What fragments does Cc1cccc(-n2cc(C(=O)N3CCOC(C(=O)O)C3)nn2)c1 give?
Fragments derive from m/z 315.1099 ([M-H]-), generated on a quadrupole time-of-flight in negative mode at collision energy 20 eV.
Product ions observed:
mz_values: [87.009, 130.051, 154.051, 158.061, 199.088, 213.103, 217.098, 225.104, 243.114, 287.103, 315.111]
intensity_values: [6, 100, 5, 2, 36, 6, 2, 6, 20, 4, 45]
annotation: ["C3H3O3-", "C5H8NO3-", null, null, null, null, null, null, null, null, "C15H15N4O4-"]
CCS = 174.9
